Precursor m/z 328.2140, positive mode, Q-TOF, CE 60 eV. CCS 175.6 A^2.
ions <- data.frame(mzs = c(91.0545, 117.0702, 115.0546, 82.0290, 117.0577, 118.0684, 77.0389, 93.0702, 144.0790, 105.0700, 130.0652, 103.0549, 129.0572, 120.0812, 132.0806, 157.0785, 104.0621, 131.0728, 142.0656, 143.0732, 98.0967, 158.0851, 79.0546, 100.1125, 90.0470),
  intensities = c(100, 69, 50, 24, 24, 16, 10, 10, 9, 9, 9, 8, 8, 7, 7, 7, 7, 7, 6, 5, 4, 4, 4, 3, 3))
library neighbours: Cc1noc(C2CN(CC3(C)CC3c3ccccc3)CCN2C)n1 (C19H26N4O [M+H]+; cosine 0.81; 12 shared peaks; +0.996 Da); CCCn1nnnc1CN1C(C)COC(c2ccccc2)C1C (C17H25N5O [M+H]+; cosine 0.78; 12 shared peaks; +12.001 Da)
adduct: [M+H]+
candidate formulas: C15H26FN5O2 (-1.0 ppm), C18H25N5O (+2.5 ppm), C12H30ClN5O3 (+9.2 ppm); 17 CHNOPSFCl formulas within 10 ppm
formula: C18H25N5O
fragments: 117.0702 C9H9+, 115.0546 C9H7+, 91.0545 C7H7+
smiles: CC1CCN(Cc2ccc(CNC(=O)c3cnnn3C)cc2)CC1
